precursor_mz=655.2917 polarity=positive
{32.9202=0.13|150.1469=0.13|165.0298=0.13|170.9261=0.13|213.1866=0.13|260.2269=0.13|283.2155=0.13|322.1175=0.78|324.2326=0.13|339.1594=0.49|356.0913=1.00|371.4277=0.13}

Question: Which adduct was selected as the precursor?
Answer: [2M+Na]+
Question: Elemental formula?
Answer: C14H19F3N4O
Question: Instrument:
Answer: Bruker timsTOF Pro 2
Question: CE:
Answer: 60 eV
Question: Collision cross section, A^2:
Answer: 258.6
